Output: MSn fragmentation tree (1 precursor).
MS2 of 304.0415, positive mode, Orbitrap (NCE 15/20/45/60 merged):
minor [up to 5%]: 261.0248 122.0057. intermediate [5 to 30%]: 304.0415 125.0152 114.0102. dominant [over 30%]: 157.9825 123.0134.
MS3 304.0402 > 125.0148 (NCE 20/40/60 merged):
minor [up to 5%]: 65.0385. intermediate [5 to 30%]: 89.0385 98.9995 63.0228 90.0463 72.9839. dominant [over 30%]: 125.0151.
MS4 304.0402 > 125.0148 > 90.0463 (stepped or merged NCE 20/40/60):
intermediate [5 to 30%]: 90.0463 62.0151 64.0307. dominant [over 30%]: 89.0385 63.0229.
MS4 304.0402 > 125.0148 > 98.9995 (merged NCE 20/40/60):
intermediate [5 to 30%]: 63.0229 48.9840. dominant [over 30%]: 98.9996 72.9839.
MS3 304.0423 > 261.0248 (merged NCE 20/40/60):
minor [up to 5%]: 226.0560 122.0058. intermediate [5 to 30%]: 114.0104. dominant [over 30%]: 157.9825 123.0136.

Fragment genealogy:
C13H11ClN5S+ -(HN3)-> C13H10ClN2S+
Which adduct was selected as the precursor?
[M+H]+
Predicted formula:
C13H10ClN5S
Candidate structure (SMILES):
Nc1ccc(Sc2nnnn2-c2ccccc2)c(Cl)c1
